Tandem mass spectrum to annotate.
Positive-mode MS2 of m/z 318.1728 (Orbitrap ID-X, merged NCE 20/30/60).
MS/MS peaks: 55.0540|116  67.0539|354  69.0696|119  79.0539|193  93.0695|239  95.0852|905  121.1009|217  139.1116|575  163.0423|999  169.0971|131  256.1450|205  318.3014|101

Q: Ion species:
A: [M+H]+
Q: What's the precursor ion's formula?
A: C15H28NO4S+
Q: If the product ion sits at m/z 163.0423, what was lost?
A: C9H17NO
Q: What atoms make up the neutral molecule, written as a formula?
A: C15H27NO4S
Q: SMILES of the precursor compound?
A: O=S(=O)(CCC1CCOC1)NC1CCCC12CCOCC2
